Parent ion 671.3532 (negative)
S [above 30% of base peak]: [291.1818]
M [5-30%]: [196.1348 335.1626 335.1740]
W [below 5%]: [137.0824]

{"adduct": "[2M-H]-", "formula": "C16H24N4O4", "fragments": "196.1348 C11H18NO2-", "smiles": "Cc1nnc2n1CC(C(=O)O)N(C(=O)COC1CCCCC1C)C2", "instrument": "Bruker timsTOF Pro 2", "collision_energy": "40 eV", "ccs": "255.1"}
